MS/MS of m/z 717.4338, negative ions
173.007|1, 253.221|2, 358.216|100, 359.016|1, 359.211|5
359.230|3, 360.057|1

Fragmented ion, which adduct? [2M-H]-
So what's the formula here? C20H29N3O3
MS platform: Bruker timsTOF Pro 2
Collision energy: 20 eV
CCS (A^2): 263.1
